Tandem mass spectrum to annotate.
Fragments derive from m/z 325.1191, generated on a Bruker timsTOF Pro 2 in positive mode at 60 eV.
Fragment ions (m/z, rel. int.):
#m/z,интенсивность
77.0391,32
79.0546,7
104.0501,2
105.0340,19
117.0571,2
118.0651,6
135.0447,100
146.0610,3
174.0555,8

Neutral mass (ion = [M+H]+): 325.1191 - 1.0073 = 324.1118 Da.
Candidates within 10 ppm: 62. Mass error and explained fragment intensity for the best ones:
C11H16N8O2S +0.4 ppm, 100%
C15H17FN2O5 -1.0 ppm, 100%
C18H16N2O4 +2.5 ppm, 100%
Result: C18H16N2O4 (+2.5 ppm, RDBE 12). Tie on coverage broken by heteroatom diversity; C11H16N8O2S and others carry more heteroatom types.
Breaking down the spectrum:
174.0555 C10H8NO2+, loss of C8H9NO2
135.0447 C8H7O2+, loss of C10H10N2O2; methylenedioxybenzyl or methoxybenzoyl
105.0340 C7H5O+, loss of C11H12N2O3; benzoyl
79.0546 C6H7+, loss of C12H10N2O4
77.0391 C6H5+, loss of C12H12N2O4; phenyl
Substructures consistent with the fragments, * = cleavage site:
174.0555 *C(=O)c1ccc2c(c1)CCC(=O)N2
135.0447 *Cc1ccc2c(c1)OCO2
The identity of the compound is O=C1CCc2cc(C(=O)NCc3ccc4c(c3)OCO4)ccc2N1, formula C18H16N2O4.
